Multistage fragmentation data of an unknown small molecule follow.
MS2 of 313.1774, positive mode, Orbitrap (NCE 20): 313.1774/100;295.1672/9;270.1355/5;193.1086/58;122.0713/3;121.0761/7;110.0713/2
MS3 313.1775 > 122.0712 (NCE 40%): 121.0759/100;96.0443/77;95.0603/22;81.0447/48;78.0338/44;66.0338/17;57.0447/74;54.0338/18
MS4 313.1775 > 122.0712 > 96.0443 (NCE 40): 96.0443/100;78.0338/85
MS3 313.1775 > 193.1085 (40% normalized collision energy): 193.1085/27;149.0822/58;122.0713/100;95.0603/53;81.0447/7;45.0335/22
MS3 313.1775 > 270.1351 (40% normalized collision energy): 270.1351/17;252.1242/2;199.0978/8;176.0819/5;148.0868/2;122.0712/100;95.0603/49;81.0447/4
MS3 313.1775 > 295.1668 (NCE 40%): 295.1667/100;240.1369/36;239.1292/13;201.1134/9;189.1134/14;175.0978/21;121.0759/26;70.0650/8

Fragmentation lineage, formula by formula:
C16H21N6O+ -(C10H13N3O)-> C6H8N3+
C16H21N6O+ -(C7H8N2)-> C9H13N4O+
C16H21N6O+ -(C2H5N)-> C14H16N5O+
C16H21N6O+ -(H2O)-> C16H19N6+
Adduct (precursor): [M+H]+. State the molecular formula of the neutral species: C16H20N6O. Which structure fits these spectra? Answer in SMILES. CNc1nc(C)cc(C(=O)N2CCN(c3ccccn3)CC2)n1.
